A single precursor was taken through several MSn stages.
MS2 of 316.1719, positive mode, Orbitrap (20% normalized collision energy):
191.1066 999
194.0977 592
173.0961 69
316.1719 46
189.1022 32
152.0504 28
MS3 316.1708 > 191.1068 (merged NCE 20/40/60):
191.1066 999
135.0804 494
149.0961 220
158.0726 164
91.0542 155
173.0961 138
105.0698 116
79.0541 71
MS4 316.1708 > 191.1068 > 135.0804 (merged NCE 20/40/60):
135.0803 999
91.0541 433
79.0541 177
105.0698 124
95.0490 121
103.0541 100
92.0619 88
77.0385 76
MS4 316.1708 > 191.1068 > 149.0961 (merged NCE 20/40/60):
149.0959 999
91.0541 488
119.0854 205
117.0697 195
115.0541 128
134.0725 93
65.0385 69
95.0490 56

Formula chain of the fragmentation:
C19H23FNO2+ -(C7H8FN)-> C12H15O2+ -(C3H4O)-> C9H11O+
C19H23FNO2+ -(C7H8FN)-> C12H15O2+ -(C2H2O)-> C10H13O+
{"adduct": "[M+H]+", "formula": "C19H22FNO2", "smiles": "c1cc(F)c(C)c(NC(=O)CCCc2ccc(OC)cc2C)c1", "name": "N-(3-fluoro-2-methylphenyl)-4-(4-methoxy-2-methylphenyl)butanamide"}
